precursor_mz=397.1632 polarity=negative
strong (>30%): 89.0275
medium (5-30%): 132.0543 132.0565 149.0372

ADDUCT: [M+HCOO]-
FORMULA: C18H20N6O2
NAME: 1-methyl-N-{[6-(morpholin-4-yl)pyridin-2-yl]methyl}-1H-1,2,3-benzotriazole-6-carboxamide
SMILES: Cn1nnc2ccc(C(=O)NCc3cccc(N4CCOCC4)n3)cc21
INSTRUMENT: Bruker timsTOF Pro 2
COLLISION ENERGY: 60 eV
CCS: 202.6
